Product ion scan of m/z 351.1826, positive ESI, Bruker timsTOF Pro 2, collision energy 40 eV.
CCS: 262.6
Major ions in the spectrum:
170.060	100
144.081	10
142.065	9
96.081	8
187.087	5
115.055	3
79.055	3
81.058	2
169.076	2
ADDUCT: [M+H]+
CANDIDATE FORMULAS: C20H22N4O2 (+3.0 ppm), C20H30OS2 (+4.3 ppm), C17H26N4O2S (-6.6 ppm); 45 CHNOPSFCl formulas within 10 ppm
FORMULA: C20H22N4O2
FRAGMENTS: 170.060 C11H8NO+, 144.081 C10H10N+, 142.065 C10H8N+
SMILES: O=C(NC1CC(Cn2ccnc2)CC1O)c1c[nH]cc1-c1ccccc1
